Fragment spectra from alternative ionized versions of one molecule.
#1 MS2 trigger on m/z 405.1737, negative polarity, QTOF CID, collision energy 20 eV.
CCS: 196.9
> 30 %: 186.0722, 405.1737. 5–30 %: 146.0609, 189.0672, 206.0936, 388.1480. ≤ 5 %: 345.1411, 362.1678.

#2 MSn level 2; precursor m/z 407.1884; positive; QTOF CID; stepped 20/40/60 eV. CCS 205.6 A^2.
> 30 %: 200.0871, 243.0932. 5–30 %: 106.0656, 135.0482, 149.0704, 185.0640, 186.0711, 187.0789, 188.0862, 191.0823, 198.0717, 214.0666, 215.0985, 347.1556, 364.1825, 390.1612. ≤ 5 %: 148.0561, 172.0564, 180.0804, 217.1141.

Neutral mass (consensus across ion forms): 406.1810 from 405.1737 as [M-H]-; 406.1811 from 407.1884 as [M+H]+
{"formula": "C23H23FN4O2", "fragments": "from the [M-H]- precursor, 388.1480 C23H19FN3O2-; 206.0936 C10H12N3O2-; 189.0672 C10H9N2O2-; 186.0722 C12H9FN-; 146.0609 C9H8NO-", "smiles": "NC(=O)NC(CC(=O)N1CC=C(c2c[nH]c3cc(F)ccc23)CC1)c1ccccc1", "name": "{3-[4-(6-fluoro-1H-indol-3-yl)-1,2,3,6-tetrahydropyridin-1-yl]-3-oxo-1-phenylpropyl}urea"}
